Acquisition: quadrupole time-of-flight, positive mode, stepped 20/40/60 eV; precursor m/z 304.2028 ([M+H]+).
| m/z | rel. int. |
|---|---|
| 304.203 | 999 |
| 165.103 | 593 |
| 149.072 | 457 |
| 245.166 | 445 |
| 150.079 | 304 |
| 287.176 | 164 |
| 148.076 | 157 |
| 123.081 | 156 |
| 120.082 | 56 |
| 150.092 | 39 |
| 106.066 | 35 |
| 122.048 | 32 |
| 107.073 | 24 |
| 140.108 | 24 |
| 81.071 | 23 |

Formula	C17H25N3O2
Name	N-[1-(carbamoylmethyl)cyclohexyl]-6-(propan-2-yl)pyridine-3-carboxamide
Smiles	CC(C)c1ccc(C(=O)NC2(CC(N)=O)CCCCC2)cn1
